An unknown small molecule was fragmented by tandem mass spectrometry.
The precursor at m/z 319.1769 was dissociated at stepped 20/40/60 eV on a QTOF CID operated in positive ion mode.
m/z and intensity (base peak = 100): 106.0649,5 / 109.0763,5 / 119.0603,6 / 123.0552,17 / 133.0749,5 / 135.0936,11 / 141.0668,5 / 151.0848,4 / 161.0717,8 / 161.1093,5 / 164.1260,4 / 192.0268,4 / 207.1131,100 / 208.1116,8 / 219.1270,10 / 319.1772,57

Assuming [M+H]+, what neutral mass results? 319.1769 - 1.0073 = 318.1696 Da.
Note: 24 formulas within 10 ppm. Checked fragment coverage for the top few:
C16H22N4O3 +1.4 ppm, 96%
C10H23N8O2P +4.6 ppm, 91%
C12H18N10O +9.8 ppm, 91%
The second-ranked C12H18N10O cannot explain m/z 141.0668, whereas C16H22N4O3 assigns it as C6H9N2O2+.
Most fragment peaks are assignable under C16H22N4O3, so it is kept (+1.4 ppm, RDBE 8).
Candidate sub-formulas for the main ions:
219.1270 C11H15N4O+, loss of C5H8O2
207.1131 C11H15N2O2+, loss of C5H8N2O
161.1093 C10H13N2+, loss of C6H10N2O3
161.0717 C9H9N2O+, loss of C7H14N2O2
141.0668 C6H9N2O2+, loss of C10H14N2O
135.0936 C8H11N2+, loss of C8H12N2O3
123.0552 C6H7N2O+, loss of C10H16N2O2
119.0603 C7H7N2+, loss of C9H16N2O3
109.0763 C6H9N2+, loss of C10H14N2O3
Fragments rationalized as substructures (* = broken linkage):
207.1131 *CCCC(*)C(=O)N1CC(=O)N(C2CC2)C1
123.0552 *N1CC(=O)N(C2CC2)C1
It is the C16H22N4O3 compound drawn as Cn1cc(C2OCCCC2C(=O)N2CC(=O)N(C3CC3)C2)cn1.
Why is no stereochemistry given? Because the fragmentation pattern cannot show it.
